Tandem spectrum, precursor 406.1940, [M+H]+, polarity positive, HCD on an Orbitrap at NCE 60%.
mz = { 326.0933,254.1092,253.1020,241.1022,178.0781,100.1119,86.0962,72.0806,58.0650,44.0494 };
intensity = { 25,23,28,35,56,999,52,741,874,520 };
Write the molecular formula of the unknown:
C26H28ClNO
SMILES:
c1cc(OCCN(CC)CC)ccc1C(=C(Cl)c1ccccc1)c1ccccc1
Assigned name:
Enclomiphene
